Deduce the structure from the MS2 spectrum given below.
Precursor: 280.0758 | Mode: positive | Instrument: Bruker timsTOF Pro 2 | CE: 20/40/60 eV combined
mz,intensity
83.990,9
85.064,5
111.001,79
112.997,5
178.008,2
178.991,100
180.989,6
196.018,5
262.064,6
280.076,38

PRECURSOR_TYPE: [M+H]+. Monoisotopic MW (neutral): 279.0678. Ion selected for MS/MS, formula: C12H14N3O3S+. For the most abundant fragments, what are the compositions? 262.064 C12H12N3O2S+, 196.018 C7H6N3O2S+, 178.991 C7H3N2O2S+, 85.064 C5H9O+. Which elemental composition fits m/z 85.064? C5H9O+. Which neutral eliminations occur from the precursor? H2O (water) to 262.064. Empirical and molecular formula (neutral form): C12H13N3O3S. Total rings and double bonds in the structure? 8. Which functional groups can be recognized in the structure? amide; thiazole; pyrimidine. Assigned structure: O=C(NCC1CCCO1)c1cnc2sccn2c1=O.
